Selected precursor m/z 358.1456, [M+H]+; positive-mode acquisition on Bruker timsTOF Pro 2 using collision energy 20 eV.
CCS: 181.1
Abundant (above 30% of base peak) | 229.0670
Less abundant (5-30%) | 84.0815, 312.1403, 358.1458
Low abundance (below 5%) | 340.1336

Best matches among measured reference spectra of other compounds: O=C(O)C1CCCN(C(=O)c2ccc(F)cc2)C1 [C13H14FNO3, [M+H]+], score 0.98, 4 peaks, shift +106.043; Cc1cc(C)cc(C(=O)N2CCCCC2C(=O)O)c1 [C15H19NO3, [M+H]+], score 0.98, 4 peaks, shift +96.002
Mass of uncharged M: 357.1376
Possible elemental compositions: C20H20FNO4 (+1.9 ppm), C12H24FN3O6S (+3.7 ppm), C17H24FNO4S (-7.5 ppm), C12H21F2N3O7 (+10.0 ppm); 70 CHNOPSFCl formulas within 10 ppm
Formula: C20H20FNO4
What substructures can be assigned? carboxylic acid, amide, benzene ring, piperidine, aryl fluoride
Translate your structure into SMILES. O=C(O)C1CCCCN1C(=O)c1cccc(COc2cccc(F)c2)c1
